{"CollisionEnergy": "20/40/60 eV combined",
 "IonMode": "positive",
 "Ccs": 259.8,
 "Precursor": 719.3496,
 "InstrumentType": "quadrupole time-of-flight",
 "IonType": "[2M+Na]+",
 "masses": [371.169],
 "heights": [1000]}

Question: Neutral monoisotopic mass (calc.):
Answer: 348.1798
Question: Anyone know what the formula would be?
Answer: C17H24N4O4
Question: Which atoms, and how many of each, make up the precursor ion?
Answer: C34H48N8NaO8+
